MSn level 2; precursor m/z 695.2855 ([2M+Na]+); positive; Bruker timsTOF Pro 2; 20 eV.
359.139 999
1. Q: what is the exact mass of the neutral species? 336.1485
2. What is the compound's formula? C17H21FN2O4
3. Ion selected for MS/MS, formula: C34H42F2N4NaO8+
